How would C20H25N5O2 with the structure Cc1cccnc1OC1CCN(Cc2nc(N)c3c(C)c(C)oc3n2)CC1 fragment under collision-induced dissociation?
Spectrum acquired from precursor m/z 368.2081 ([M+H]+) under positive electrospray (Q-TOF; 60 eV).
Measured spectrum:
BEGIN PEAKS
80.049 <4> C5H6N+
92.050 <6> C6H6N+
94.065 <4> C6H8N+
107.061 <13>
108.045 <5> C6H6NO+
117.045 <5> C7H5N2+
121.077 <3> C7H9N2+
122.061 <4> C7H8NO+
131.061 <4> C8H7N2+
134.061 <3> C8H8NO+
134.072 <6> C7H8N3+
135.056 <32>
147.056 <9> C8H7N2O+
148.087 <2> C8H10N3+
149.072 <49> C8H9N2O+
159.055 <4> C9H7N2O+
176.083 <100> C9H10N3O+
END PEAKS
Ion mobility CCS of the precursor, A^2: 197.3
